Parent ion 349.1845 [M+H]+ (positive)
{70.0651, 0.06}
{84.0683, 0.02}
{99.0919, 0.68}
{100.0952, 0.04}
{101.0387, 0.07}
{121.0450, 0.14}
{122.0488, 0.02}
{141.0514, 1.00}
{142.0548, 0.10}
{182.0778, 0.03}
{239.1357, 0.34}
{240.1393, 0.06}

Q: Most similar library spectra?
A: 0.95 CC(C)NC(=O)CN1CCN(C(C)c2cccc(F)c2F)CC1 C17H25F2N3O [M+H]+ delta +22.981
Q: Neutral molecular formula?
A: C18H22F2N4O
Q: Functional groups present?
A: tertiary amine; benzene ring; piperazine; aryl fluoride
Q: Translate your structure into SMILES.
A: CC(c1ccc(F)cc1F)N1CCN(Cc2nnc(C3CC3)o2)CC1
Q: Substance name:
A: 1-[(5-cyclopropyl-1,3,4-oxadiazol-2-yl)methyl]-4-[1-(2,4-difluorophenyl)ethyl]piperazine
Q: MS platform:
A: Bruker timsTOF Pro 2
Q: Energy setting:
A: 40 eV
Q: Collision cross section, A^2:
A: 179.6
